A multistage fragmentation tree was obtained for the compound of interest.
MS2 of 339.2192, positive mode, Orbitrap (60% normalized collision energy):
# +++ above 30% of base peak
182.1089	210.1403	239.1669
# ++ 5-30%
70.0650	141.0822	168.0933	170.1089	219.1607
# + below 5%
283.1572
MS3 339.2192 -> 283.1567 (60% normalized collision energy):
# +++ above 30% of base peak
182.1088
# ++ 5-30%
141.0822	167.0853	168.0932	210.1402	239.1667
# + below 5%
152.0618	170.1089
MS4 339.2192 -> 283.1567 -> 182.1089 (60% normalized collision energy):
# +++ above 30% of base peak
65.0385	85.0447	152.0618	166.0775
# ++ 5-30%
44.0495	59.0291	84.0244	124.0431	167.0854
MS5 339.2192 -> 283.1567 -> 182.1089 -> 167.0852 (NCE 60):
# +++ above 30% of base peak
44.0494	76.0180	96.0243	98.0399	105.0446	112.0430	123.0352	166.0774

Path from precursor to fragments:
C17H28FN4O2+ -(C4H8)-> C13H20FN4O2+ -(C4H7NO2)-> C9H13FN3+ -(CH3)-> C8H10FN3+
adduct: [M+H]+
formula: C17H27FN4O2
smiles: CC(C)c1ncnc(N(C)CC2CN(C(=O)OC(C)(C)C)C2)c1F
